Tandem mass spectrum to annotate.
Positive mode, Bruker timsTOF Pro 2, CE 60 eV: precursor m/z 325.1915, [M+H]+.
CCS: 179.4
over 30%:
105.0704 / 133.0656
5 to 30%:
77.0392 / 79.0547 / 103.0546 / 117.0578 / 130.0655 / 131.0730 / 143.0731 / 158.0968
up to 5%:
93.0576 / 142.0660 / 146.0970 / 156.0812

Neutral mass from [M+H]+: 325.1915 - 1.0073 = 324.1842 Da.
Taking C20H24N2O2 from the 27 candidates at 10 ppm (+1.4 ppm error, RDBE 10).
So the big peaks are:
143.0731 C10H9N+, loss of C10H16NO2
133.0656 C9H9O+, loss of C11H16N2O
131.0730 C9H9N+, loss of C11H16NO2
130.0655 C9H8N+, loss of C11H17NO2
117.0578 C8H7N+, loss of C12H18NO2
105.0704 C8H9+, loss of C12H16N2O2
103.0546 C8H7+, loss of C12H18N2O2
79.0547 C6H7+, loss of C14H18N2O2
77.0392 C6H5+, loss of C14H20N2O2; phenyl
Explained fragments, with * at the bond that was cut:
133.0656 *C(=O)c1ccc(C)c(C)c1
105.0704 *c1ccc(C)c(C)c1
103.0546 *c1ccc(C)c(C)c1
Formula C20H24N2O2 - structure Cc1ccc(C(=O)N2CCC(O)(Cc3ccccn3)CC2)cc1C.
